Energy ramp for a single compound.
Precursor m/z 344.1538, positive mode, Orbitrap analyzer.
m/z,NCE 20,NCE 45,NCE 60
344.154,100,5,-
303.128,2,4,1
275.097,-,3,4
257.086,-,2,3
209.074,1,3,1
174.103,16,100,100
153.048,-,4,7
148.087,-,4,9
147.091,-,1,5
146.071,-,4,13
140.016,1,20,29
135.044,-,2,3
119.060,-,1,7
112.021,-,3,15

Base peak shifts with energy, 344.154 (C17H22N5OS+) first, then 174.103 (C10H12N3+) at the top of the ramp.
How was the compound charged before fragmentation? [M+H]+. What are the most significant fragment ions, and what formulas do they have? 174.103 C10H12N3+; 146.071 C8H8N3+; 140.016 C6H6NOS+; 112.021 C5H6NS+. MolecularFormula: C17H21N5OS. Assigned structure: Cc1nc(C)c(C(=O)N(C)C2CN(c3cc4c(nn3)CCC4)C2)s1. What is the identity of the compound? N-(1-{5H,6H,7H-cyclopenta[c]pyridazin-3-yl}azetidin-3-yl)-N,2,4-trimethyl-1,3-thiazole-5-carboxamide.
